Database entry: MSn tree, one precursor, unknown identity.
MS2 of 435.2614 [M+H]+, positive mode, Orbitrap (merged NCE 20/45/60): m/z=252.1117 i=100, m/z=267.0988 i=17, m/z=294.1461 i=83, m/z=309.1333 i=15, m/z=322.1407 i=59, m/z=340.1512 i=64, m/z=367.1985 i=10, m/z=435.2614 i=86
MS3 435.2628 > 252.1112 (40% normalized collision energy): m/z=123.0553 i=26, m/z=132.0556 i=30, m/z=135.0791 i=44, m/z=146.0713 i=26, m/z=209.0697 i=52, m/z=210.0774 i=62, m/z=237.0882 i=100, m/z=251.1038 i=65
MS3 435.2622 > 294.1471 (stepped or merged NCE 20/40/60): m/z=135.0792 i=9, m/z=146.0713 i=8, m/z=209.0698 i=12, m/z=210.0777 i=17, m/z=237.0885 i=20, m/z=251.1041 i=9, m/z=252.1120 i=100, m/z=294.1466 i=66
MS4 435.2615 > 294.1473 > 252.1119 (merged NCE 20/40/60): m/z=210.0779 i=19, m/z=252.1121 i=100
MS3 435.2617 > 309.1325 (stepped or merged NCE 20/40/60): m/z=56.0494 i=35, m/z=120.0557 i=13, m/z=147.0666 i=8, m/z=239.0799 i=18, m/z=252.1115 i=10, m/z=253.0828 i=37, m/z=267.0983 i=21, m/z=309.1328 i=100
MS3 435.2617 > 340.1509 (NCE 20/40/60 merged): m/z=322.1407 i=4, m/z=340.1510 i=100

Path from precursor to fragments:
C23H31N8O+ -(C10H19N2O)-> C13H12N6+
C23H31N8O+ -(C8H15NO)-> C15H16N7+ -(C2H4N)-> C13H12N6+
C23H31N8O+ -(C8H16N)-> C15H15N7O+
What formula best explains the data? C23H30N8O. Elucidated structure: CN(C)C(=O)c1cc2cnc(Nc3ccc(N4CCNCC4)cn3)nc2n1C1CCCC1. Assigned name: Ribociclib.
